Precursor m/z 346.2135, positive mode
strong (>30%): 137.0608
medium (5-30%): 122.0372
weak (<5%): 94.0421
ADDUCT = [M+H]+
FORMULA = C19H27N3O3
FRAGMENTS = 137.0608 C8H9O2+
SMILES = c1(OC(C)C)ccc(CNc2nnc(CC3CCCC3)o2)cc1OC
NAME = 5-(cyclopentylmethyl)-N-{[3-methoxy-4-(propan-2-yloxy)phenyl]methyl}-1,3,4-oxadiazol-2-amine
INSTRUMENT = Bruker timsTOF Pro 2
COLLISION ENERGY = 40 eV
CCS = 193.5
